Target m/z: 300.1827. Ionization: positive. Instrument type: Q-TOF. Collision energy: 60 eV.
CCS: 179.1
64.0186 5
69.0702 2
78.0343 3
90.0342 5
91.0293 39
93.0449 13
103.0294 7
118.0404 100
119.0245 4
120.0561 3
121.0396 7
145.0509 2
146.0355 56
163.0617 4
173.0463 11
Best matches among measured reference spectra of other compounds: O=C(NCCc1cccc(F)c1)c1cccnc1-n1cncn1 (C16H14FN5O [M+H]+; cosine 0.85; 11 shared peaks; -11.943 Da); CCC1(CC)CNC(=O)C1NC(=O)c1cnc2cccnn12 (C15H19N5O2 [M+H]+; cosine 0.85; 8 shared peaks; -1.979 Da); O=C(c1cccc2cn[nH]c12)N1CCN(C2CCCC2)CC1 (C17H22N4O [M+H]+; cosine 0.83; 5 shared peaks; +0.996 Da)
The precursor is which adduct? [M+H]+
Formula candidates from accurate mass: C13H22FN5O2 (-1.1 ppm), C8H23ClFN9 (+1.8 ppm), C16H21N5O (+2.7 ppm), C11H21F4N5 (+7.1 ppm); 15 CHNOPSFCl formulas within 10 ppm
Which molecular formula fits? C16H21N5O
Give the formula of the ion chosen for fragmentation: C16H22N5O+
Exercise: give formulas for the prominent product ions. 173.0463 C8H5N4O+, 93.0449 C5H5N2+, 91.0293 C5H3N2+
Predicted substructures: amide; pyridine; long alkyl chain
Best-matching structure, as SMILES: O=C(NC1CCCCCCC1)c1cccnc1-n1cncn1
